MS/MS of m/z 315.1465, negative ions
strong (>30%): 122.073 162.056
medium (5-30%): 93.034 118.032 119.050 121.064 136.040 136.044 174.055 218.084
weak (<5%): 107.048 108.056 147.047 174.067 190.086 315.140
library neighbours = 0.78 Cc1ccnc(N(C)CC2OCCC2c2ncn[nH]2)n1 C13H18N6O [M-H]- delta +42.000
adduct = [M-H]-
formula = C16H20N4O3
precursor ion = C16H19N4O3-
fragments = 162.056 C9H8NO2-; 122.073 C6H8N3-; 93.034 C6H5O-
smiles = COc1ccccc1C(=O)NCC1CCC(c2nc(C)n[nH]2)O1
instrument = Bruker timsTOF Pro 2
collision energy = 40 eV
ccs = 173.4
